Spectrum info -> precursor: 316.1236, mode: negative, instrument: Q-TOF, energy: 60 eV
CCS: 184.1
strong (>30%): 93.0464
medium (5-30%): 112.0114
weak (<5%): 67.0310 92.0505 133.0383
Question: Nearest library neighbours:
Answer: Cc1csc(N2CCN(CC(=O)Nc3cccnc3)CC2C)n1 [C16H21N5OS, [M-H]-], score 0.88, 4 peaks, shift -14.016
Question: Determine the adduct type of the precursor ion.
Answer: [M-H]-
Question: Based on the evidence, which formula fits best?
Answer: C15H19N5OS
Question: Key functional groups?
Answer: amide, tertiary amine, pyridine, piperazine, thiazole
Question: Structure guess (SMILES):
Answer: Cc1csc(N2CCN(CC(=O)Nc3ccncc3)CC2)n1
